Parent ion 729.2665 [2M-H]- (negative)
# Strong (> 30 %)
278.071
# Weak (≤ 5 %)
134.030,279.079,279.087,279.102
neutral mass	365.1376
formula	C20H19N3O4
rdbe	13
groups	amide, benzene ring, pyridine
smiles	c1(NC(=O)c2cc3ccccc3c(=O)[nH]2)ccc(OCC(=O)N(C)C)cc1
instrument	Bruker timsTOF Pro 2
collision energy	60 eV
ccs	275.9
